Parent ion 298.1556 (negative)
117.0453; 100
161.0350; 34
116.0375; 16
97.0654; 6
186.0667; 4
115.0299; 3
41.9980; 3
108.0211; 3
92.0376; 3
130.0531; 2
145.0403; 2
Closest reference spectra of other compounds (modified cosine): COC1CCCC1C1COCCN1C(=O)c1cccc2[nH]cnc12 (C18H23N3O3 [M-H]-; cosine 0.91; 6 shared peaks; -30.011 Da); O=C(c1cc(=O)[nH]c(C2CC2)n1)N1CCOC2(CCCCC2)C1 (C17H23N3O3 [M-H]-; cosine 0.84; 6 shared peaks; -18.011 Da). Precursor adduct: [M-H]-. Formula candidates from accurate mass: C17H21N3O2 (-1.7 ppm), C8H23FN7O2P (-2.0 ppm), C10H21N9S (-4.0 ppm), C11H27Cl2N5 (-4.9 ppm); 11 CHNOPSFCl formulas within 5 ppm. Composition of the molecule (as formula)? C17H21N3O2. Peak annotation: 117.0453 C7H5N2-; 116.0375 C7H4N2-; 97.0654 C6H9O-. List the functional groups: amide; benzene ring; imidazole. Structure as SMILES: O=C(c1cccc2[nH]cnc12)N1CCOCC2(CCCC2)C1. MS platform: Orbitrap ID-X. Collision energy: 60% (normalized).
